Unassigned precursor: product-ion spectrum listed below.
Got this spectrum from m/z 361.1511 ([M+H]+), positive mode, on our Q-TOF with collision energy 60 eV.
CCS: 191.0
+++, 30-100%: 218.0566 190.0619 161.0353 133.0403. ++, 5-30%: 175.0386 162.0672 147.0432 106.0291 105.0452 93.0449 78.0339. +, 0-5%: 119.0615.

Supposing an [M+H]+ ion, M works out to 361.1511 - 1.0073 = 360.1438 Da.
Against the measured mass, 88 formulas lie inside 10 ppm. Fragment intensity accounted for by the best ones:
C16H26FN2O2PS +0.4 ppm, 78%
C10H20N10O3S -0.6 ppm, 82%
C17H20N4O5 +1.3 ppm, 99%
C15H22F2N4O2S +1.9 ppm, 99%
C11H21N8O4P +4.1 ppm, 84%
Equal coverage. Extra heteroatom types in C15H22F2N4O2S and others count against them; C17H20N4O5 stands (+1.3 ppm, RDBE 10).
Identify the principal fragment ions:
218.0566 C10H8N3O3+, loss of C7H13NO2
190.0619 C9H8N3O2+, loss of C8H13NO3
162.0672 C8H8N3O+, loss of C9H13NO4
161.0353 C8H5N2O2+, loss of C9H16N2O3
106.0291 C6H4NO+, loss of C11H17N3O4
78.0339 C5H4N+, loss of C12H17N3O5
Structural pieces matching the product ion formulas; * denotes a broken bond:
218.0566 *C(=O)c1cnc2c(c1)c(=O)n(C)c(=O)n2C
190.0619 *c1cnc2c(c1)c(=O)n(C)c(=O)n2C
The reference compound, CC(=O)OC1CCN(C(=O)c2cnc3c(c2)c(=O)n(C)c(=O)n3C)CC1, has the formula C17H20N4O5.
